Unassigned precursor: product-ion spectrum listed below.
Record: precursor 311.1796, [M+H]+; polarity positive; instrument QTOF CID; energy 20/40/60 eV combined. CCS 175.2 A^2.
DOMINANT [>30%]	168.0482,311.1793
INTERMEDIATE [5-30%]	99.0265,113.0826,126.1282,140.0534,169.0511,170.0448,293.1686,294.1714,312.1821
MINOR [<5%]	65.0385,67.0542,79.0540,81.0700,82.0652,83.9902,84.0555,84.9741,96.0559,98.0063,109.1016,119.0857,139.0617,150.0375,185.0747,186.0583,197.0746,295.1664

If [M+H]+ is correct, the neutral compound is 311.1796 - 1.0073 = 310.1723 Da.
25 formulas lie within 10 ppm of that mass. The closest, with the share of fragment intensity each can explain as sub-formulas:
C11H21F3N6O -1.8 ppm, 27%
C16H26N2O2S +2.7 ppm, 77%
C11H27ClN6S +5.4 ppm, 63%
C9H23FN8OS +7.6 ppm, 38%
C11H24F2N6S -9.0 ppm, 23%
Peak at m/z 293.1686: consistent with C16H25N2OS+ from C16H26N2O2S, impossible for C11H27ClN6S.
C16H26N2O2S is favoured by the fragmentation data (+2.7 ppm; RDBE 5).
Which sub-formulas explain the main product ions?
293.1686 C16H25N2OS+, loss of water (H2O)
168.0482 C8H10NOS+, loss of C8H17NO
140.0534 C7H10NS+, loss of C9H17NO2
126.1282 C8H16N+, loss of C8H11NO2S
113.0826 C6H11NO+, loss of C10H16NOS
109.1016 C8H13+, loss of C8H14N2O2S
96.0559 C6H8O+, loss of C10H19N2OS
Candidate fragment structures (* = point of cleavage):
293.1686 *C1CCN(C(=O)c2csc(CC(C)C)n2)CC(C)(C)C1
168.0482 *C(=O)c1csc(CC(C)C)n1
140.0534 *c1csc(CC(C)C)n1
126.1282 *C1CCN(*)CC(C)(C)C1
Output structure CC(C)Cc1nc(C(=O)N2CCC(O)CC(C)(C)C2)cs1, formula C16H26N2O2S.
